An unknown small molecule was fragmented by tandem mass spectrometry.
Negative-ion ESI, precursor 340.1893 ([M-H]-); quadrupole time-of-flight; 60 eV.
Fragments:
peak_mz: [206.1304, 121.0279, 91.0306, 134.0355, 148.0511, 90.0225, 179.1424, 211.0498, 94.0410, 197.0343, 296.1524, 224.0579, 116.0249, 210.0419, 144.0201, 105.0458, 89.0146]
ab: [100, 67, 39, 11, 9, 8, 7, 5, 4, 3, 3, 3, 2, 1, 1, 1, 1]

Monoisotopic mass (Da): 341.1964. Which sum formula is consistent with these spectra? C17H23N7O. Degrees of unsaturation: 10. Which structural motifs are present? amide, pyridine, pyrazole. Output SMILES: N(C(=O)c1cnc2c(c1)nnn2C)c1cc(CC(C)C(C)(C)C)n[nH]1.
